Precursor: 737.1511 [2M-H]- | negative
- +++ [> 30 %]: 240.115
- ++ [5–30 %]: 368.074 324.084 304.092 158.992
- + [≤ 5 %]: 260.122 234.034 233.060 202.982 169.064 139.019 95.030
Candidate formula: C15H16FN3O5S. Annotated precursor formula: C30H31F2N6O10S2-. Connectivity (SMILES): Cc1c(NS(=O)(=O)c2ccc(C(=O)O)cc2F)cnn1C1CCOC1. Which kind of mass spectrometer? Bruker timsTOF Pro 2. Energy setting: 60 eV. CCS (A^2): 248.1.
